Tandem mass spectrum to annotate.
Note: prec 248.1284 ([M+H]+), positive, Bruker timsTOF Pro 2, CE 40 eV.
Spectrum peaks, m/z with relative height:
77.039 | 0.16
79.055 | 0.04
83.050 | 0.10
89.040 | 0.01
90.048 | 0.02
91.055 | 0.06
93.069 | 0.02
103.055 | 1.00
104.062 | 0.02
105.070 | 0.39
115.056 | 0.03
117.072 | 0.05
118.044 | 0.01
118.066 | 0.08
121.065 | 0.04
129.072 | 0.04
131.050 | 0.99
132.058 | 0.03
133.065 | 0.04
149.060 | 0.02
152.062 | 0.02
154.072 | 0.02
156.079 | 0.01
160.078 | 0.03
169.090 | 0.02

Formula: C14H17NO3
Rdbe: 7
Smiles: CC1CC1C(=O)NCCc1cccc(C(=O)O)c1
